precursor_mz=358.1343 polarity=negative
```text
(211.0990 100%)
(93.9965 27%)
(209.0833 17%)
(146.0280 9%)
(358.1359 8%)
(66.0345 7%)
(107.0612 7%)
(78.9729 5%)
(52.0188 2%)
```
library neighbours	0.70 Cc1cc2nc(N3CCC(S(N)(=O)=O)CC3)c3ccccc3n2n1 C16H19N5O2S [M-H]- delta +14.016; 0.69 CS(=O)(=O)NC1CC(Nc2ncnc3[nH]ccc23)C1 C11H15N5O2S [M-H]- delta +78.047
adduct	[M-H]-
candidate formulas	C17H21N5O2S (-0.1 ppm), C9H23ClFN9OS (-0.9 ppm), C25H17N3 (-1.9 ppm); 32 CHNOPSFCl formulas within 5 ppm
formula	C17H21N5O2S
fragments	211.0990 C12H11N4-; 209.0833 C12H9N4-; 146.0280 C5H8NO2S-; 93.9965 CH4NO2S-; 66.0345 C4H4N-
smiles	S(C)(=O)(=O)NC1CC(Nc2nc(-c3cccnc3)nc3c2CCC3)C1
instrument	Orbitrap ID-X
collision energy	NCE 20/30/60 merged
